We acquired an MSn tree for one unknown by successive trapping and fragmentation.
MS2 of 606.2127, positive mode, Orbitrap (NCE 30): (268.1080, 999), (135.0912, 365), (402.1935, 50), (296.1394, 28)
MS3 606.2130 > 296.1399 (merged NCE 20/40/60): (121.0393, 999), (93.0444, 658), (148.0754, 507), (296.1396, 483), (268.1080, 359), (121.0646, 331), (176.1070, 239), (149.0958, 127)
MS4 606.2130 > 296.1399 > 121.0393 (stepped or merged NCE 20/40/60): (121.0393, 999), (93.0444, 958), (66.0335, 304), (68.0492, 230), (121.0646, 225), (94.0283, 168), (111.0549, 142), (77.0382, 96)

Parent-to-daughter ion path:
C32H28F4N5O3+ -(C15H10F4N2O)-> C17H18N3O2+
1. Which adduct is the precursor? [M+H]+
2. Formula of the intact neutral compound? C32H27F4N5O3
3. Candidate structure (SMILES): c1ccnc2nc(C(C)N(Cc3cccnc3)C(=O)Cc3ccc(F)c(C(F)(F)F)c3)n(-c3ccc(OCC)cc3)c(=O)c12
